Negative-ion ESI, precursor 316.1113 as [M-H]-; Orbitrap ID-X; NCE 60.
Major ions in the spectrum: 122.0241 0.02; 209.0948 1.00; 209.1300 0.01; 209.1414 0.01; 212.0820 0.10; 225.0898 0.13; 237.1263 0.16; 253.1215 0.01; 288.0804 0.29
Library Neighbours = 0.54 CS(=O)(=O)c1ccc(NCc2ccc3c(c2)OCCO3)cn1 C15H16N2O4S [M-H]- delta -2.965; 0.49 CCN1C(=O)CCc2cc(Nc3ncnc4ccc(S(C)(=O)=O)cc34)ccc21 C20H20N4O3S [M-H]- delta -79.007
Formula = C16H19N3O2S
Smiles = Cc1nc(Nc2ccc(S(C)(=O)=O)cc2)cc(C2CCC2)n1
